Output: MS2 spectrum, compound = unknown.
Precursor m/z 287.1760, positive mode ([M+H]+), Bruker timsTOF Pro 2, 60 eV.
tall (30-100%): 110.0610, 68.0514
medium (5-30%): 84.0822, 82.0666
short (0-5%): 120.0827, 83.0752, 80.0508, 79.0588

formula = C17H22N2O2
groups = tertiary amine, benzene ring, piperidine
smiles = Cc1noc(C)c1CN1CCC(Oc2ccccc2)CC1
name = 1-[(3,5-dimethyl-1,2-oxazol-4-yl)methyl]-4-phenoxypiperidine
